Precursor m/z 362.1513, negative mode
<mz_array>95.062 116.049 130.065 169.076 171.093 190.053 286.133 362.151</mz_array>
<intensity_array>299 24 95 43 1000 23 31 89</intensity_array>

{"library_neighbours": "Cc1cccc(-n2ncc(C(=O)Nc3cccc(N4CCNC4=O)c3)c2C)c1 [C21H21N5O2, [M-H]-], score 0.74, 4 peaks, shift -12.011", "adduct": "[M-H]-", "formula": "C21H21N3O3", "precursor_ion": "C21H20N3O3-", "fragments": "286.133 C19H16N3-, 171.093 C11H11N2-, 169.076 C11H9N2-, 95.062 C5H7N2-", "smiles": "COC(=O)c1cccc(NC(=O)c2c(C)nn(-c3ccccc3)c2C)c1C", "instrument": "Bruker timsTOF Pro 2", "collision_energy": "40 eV", "ccs": "197.8"}
